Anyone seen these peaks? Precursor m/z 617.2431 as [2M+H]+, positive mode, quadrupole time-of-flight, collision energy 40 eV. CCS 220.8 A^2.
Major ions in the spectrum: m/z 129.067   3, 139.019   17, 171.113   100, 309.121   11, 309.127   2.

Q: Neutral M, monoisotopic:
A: 308.1172
Q: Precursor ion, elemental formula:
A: C30H35F2N4O8+
Q: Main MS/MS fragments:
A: 171.113 C8H15N2O2+; 139.019 C7H4FO2+
Q: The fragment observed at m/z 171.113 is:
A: C8H15N2O2+
Q: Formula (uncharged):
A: C15H17FN2O4
Q: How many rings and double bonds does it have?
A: 8
Q: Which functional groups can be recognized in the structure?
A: amide, imide, phenol, benzene ring, aryl fluoride
Q: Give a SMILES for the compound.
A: CCCN(C(=O)c1c(O)cccc1F)C1CC(=O)N(C)C1=O
